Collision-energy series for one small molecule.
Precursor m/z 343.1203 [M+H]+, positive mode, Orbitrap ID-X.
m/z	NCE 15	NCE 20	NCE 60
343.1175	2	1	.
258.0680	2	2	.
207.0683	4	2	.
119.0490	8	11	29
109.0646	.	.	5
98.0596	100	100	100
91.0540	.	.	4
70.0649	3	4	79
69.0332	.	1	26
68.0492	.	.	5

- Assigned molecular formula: C19H19ClN2O2
- Chemical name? N-(3-chlorophenyl)-3-methyl-N-[(2-oxopyrrolidin-1-yl)methyl]benzamide
- Translate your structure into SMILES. Cc1cccc(C(=O)N(CN2CCCC2=O)c2cccc(Cl)c2)c1
